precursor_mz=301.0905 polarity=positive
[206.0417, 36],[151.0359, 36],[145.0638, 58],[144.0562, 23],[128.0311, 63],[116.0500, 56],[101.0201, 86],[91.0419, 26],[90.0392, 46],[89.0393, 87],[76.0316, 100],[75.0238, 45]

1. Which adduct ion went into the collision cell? [M+H]+
2. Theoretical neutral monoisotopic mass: 300.0823
3. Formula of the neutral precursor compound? C15H10F2N4O
4. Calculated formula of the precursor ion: C15H11F2N4O+
5. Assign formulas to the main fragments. 144.0562 C8H6N3+; 128.0311 C6H4F2N+
6. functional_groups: amide, benzene ring, aryl fluoride
7. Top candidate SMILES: O=C(Nc1ccc(F)cc1F)c1cccc(-n2ccnn2)c1
8. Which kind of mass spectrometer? Bruker timsTOF Pro 2
9. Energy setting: 60 eV
10. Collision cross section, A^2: 176.7
